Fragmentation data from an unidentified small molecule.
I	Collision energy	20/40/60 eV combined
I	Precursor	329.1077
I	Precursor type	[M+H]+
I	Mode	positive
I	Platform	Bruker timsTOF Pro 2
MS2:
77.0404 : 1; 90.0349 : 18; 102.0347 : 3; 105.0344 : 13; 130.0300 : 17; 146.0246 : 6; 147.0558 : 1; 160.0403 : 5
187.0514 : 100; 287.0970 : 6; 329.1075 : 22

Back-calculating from [M+H]+, 329.1077 - 1.0073 yields a neutral mass of 328.1004 Da.
Only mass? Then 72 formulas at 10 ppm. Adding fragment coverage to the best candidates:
C9H16N10S2 +1.0 ppm, 100%
C16H16N4O2S +3.1 ppm, 100%
C13H15ClF2N6 -3.2 ppm, 100%
Equal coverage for C16H16N4O2S and C9H16N10S2 in the MS/MS; the formula we report is C16H16N4O2S (+3.1 ppm, RDBE 11).
Here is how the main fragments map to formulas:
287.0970 C14H15N4OS+, loss of C2H2O
187.0514 C10H7N2O2+, loss of C6H10N2S
130.0300 C8H4NO+, loss of C8H13N3OS
105.0344 C7H5O+, loss of C9H12N4OS; benzoyl
90.0349 C6H4N+, loss of C10H13N3O2S
These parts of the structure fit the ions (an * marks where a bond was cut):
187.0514 *C(=O)c1ccccc1-c1nnc(C)o1
105.0344 *C(=O)c1ccccc1*
Output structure CCCc1csc(NC(=O)c2ccccc2-c2nnc(C)o2)n1, formula C16H16N4O2S.
